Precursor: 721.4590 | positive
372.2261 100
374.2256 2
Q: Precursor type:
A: [2M+Na]+
Q: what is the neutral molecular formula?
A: C19H31N3O3
Q: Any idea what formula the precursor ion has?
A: C38H62N6NaO6+
Q: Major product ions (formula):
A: 372.2261 C19H31N3NaO3+
Q: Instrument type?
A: Bruker timsTOF Pro 2
Q: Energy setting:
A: stepped 20/40/60 eV
